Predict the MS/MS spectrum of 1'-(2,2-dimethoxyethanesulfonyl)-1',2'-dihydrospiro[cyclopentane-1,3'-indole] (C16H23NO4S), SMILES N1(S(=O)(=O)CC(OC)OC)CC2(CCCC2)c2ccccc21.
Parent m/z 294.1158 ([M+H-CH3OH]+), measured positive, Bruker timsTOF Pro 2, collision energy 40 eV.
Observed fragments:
Mz: 130.065 | rel: 50 | id: C9H8N+,
Mz: 143.073 | rel: 100 | id: C10H9N+,
Mz: 156.081 | rel: 24 | id: C11H10N+,
Mz: 157.088 | rel: 23 | id: C11H11N+,
Mz: 170.096 | rel: 24 | id: C12H12N+,
Mz: 171.104 | rel: 26 | id: C12H13N+,
Mz: 172.112 | rel: 27 | id: C12H14N+,
Mz: 198.128 | rel: 12
Ion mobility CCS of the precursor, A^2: 164.5
